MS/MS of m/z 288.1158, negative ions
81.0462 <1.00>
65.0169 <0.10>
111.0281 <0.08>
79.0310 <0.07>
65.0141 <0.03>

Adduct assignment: [M-H]-. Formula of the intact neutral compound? C15H16FN3O2. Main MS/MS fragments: 81.0462 C4H5N2-. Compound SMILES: O=C(Cc1ccn[nH]1)NC1CCCOc2cc(F)ccc21. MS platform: Bruker timsTOF Pro 2. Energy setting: 60 eV. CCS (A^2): 166.1.
